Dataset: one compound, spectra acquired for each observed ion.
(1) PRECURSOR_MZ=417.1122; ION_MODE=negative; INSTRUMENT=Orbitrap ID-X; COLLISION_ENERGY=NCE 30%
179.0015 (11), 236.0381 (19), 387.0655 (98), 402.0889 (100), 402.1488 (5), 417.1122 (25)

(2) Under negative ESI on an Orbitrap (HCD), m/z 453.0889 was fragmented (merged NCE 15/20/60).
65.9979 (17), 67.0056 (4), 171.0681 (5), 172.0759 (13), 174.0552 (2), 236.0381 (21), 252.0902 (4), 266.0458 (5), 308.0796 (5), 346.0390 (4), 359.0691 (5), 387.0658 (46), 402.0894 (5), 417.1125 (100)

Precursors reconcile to 418.1195 from 417.1122 as [M-H]-; 418.1195 from 453.0889 as [M+Cl]-.
Write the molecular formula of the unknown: C20H22N2O6S
What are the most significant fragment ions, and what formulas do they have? from the [M-H]- precursor, 402.0889 C19H18N2O6S-, 387.0655 C18H15N2O6S-, 236.0381 C11H10NO3S-
Q: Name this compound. 4-(3,5-DIMETHYL-1,2-OXAZOL-4-YL)-N-(3,4,5-TRIMETHOXYPHENYL)BENZENE-1-SULFONAMIDE
Which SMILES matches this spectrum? COc1cc(NS(=O)(=O)c2ccc(-c3c(C)noc3C)cc2)cc(OC)c1OC
